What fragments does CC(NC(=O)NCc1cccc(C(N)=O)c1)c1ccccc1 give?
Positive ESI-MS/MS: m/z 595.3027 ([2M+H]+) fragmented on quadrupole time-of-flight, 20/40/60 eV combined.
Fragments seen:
30-100%:
177.0664 [C9H9N2O2+] 194.0928 [C9H12N3O2+] 298.1555 [C17H20N3O2+]
5-30%:
105.0706 [C8H9+] 281.1294 [C17H17N2O2+]
0-5%:
134.0609 [C8H8NO+] 160.0397 [C9H6NO2+]
